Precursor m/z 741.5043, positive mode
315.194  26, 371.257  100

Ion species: [2M+H]+
Provide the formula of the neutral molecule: C20H30N6O
Substructures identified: amide; secondary amine; pyrrolidine; imidazole; pyrazole
Translate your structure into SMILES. Cn1cncc1C1CNCC1CNC(=O)c1cc(C2CC2)n(C(C)(C)C)n1
Instrument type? Bruker timsTOF Pro 2
Energy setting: 20/40/60 eV combined
CCS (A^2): 276.6
